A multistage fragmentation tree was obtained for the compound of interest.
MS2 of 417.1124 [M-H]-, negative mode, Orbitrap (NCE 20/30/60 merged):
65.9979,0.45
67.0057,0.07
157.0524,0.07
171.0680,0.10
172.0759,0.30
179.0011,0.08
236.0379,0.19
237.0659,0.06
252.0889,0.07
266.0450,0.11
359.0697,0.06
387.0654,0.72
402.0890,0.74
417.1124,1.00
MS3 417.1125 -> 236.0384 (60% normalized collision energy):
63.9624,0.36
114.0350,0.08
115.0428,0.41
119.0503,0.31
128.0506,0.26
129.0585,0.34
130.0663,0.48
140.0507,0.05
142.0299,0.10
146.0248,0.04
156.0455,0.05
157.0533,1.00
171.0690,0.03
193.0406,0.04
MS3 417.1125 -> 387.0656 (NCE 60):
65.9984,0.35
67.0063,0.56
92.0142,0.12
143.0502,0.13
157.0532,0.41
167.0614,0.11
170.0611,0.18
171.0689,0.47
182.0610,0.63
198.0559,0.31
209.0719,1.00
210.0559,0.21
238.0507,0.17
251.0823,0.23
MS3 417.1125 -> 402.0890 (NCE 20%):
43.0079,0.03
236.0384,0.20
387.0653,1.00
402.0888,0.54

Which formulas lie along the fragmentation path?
C20H21N2O6S- -(C9H11NO3)-> C11H10NO3S-
C20H21N2O6S- -(C2H6)-> C18H15N2O6S-
C20H21N2O6S- -(CH3)-> C19H18N2O6S-
Question: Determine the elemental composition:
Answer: C20H22N2O6S
Question: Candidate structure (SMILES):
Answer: COc1cc(NS(=O)(=O)c2ccc(-c3c(C)noc3C)cc2)cc(OC)c1OC
Question: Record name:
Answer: 4-(3,5-DIMETHYL-1,2-OXAZOL-4-YL)-N-(3,4,5-TRIMETHOXYPHENYL)BENZENE-1-SULFONAMIDE
